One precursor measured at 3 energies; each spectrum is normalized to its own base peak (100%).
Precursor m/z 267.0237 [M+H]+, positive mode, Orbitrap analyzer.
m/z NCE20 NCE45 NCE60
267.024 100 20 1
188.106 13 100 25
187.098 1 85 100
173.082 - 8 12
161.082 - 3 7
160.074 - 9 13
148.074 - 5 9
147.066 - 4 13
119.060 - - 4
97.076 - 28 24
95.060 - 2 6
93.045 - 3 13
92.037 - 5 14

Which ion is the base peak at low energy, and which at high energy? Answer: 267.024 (C10H12BrN4+) and 187.098 (C10H11N4+), respectively.
{"fragments": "188.106 C10H12N4+, 187.098 C10H11N4+, 173.082 C9H9N4+, 160.074 C8H8N4+, 147.066 C7H7N4+, 93.045 C5H5N2+, 92.037 C5H4N2+", "formula": "C10H11BrN4", "smiles": "c12nnc(-c3cc(Br)c[nH]3)n1CCCC2"}
